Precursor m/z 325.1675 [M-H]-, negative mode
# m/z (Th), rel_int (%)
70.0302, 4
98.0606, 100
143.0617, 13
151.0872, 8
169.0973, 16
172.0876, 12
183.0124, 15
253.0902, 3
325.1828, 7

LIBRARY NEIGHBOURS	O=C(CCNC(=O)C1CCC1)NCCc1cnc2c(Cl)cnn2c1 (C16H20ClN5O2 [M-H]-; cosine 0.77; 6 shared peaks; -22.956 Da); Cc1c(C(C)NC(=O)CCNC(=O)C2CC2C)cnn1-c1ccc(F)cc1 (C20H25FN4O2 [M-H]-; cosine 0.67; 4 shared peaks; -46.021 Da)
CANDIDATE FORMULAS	C10H24ClFN8O (+0.7 ppm), C18H22N4O2 (+1.5 ppm), C12H24F2N4O4 (-5.5 ppm); 34 CHNOPSFCl formulas within 10 ppm
FORMULA	C18H22N4O2
FRAGMENTS	172.0876 C10H10N3-; 169.0973 C8H13N2O2-; 151.0872 C8H11N2O-; 143.0617 C9H7N2-; 98.0606 C5H8NO-
SMILES	CC1CC1C(=O)NCCC(=O)NCc1ncc(-c2ccccc2)[nH]1
NAME	3-[(2-methylcyclopropyl)formamido]-N-[(5-phenyl-1H-imidazol-2-yl)methyl]propanamide
INSTRUMENT	Bruker timsTOF Pro 2
COLLISION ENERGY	40 eV
CCS	194.3
